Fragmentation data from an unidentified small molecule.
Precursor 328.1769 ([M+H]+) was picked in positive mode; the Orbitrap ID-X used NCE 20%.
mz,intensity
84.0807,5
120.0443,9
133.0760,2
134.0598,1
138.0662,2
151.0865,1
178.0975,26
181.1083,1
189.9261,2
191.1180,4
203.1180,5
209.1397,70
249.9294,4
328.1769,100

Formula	C17H21N5O2
Smiles	c1(OC)nccnc1N1CCC(N(C)C(=O)Cc2cccnc2)C1
